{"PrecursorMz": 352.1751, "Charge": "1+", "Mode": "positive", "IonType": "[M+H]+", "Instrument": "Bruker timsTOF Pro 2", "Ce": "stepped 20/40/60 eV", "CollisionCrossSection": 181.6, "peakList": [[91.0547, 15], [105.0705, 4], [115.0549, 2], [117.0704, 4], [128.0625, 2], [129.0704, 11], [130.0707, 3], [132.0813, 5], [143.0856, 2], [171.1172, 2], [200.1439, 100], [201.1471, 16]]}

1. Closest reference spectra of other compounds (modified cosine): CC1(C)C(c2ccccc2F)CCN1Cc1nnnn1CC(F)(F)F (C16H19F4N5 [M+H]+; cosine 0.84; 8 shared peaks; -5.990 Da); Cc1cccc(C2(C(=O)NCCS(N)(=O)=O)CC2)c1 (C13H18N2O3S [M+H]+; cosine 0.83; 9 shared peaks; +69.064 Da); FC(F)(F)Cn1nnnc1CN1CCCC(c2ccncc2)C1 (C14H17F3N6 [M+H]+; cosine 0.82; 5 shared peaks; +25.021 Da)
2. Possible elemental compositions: C14H21F4N5O (-1.1 ppm), C17H20F3N5 (+2.1 ppm), C15H26FNO7 (-4.3 ppm), C14H24F3N5S (-7.5 ppm), C16H22FN5O3 (-8.1 ppm); 40 CHNOPSFCl formulas within 10 ppm
3. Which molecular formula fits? C17H20F3N5
4. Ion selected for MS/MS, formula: C17H21F3N5+
5. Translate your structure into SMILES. FC(F)(F)Cn1nnnc1CN1CC(c2ccccc2)C2CCCC21
6. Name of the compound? 5-({3-phenyl-octahydrocyclopenta[b]pyrrol-1-yl}methyl)-1-(2,2,2-trifluoroethyl)-1H-1,2,3,4-tetrazole
